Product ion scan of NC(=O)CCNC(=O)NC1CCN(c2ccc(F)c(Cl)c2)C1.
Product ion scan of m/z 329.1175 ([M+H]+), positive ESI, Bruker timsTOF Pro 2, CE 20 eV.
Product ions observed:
strong (>30%): 215.0756 [C10H13ClFN2+] 329.1183 [C14H19ClFN4O2+] 241.0548 [C11H11ClFN2O+] 89.0714 [C3H9N2O+] 312.0919 [C14H16ClFN3O2+]
medium (5-30%): 198.0495 [C10H10ClFN+] 72.0450 [C3H6NO+]
weak (<5%): 284.0603 [C12H12ClFN3O2+]
